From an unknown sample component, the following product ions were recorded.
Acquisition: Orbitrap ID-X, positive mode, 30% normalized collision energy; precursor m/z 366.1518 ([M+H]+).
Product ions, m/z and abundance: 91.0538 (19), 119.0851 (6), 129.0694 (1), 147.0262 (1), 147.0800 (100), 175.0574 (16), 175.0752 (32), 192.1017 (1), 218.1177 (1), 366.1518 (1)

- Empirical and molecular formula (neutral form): C22H23NO2S
- SMILES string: COc1ccccc1C1(C(=O)NC(C)Cc2csc3ccccc23)CC1
